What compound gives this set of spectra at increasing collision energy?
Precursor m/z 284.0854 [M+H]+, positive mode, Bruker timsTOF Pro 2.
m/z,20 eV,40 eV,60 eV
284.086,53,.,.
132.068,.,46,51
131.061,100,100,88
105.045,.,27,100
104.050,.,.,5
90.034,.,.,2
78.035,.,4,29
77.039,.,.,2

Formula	C15H13N3OS
Smiles	NC(=O)c1ccc(SCc2cn3ccccc3n2)cc1
Name	4-[({imidazo[1,2-a]pyridin-2-yl}methyl)sulfanyl]benzamide
